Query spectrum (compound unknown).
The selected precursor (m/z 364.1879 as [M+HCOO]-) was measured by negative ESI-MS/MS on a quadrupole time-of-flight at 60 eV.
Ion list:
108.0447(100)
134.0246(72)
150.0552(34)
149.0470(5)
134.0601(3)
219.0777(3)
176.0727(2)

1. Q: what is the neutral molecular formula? C17H25N3O3
2. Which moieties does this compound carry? amide; urea; benzene ring; piperidine
3. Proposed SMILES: CC(=O)Nc1cccc(OCCNC(=O)N2CCCCC2C)c1
